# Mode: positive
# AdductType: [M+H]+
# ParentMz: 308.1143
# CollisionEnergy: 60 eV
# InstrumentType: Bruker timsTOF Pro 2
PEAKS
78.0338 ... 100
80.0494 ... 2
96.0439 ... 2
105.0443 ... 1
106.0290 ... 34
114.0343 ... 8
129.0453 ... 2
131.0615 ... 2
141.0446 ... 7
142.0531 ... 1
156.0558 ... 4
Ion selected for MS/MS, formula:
C16H14N5O2+
Fragment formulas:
156.0558 C9H6N3+, 141.0446 C9H5N2+, 106.0290 C6H4NO+, 78.0338 C5H4N+
What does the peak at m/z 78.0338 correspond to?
C5H4N+
Assigned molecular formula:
C16H13N5O2
Calc. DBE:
13
What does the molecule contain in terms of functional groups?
amide, benzene ring, pyridine, pyrazole
Structure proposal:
C(N)(=O)c1ccn(-c2ccc(NC(=O)c3ccncc3)cc2)n1
